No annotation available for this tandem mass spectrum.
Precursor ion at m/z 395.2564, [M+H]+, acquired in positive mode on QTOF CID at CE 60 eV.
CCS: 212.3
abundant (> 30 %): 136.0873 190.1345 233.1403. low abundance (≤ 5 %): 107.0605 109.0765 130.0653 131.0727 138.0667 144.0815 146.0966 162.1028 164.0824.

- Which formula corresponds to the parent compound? C22H30N6O
- Structure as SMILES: Cc1cc(N2CCC(NC(=O)N3CCC(c4ccncc4)CC3)CC2)nc(C)n1
- What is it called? N-[1-(2,6-dimethylpyrimidin-4-yl)piperidin-4-yl]-4-(pyridin-4-yl)piperidine-1-carboxamide
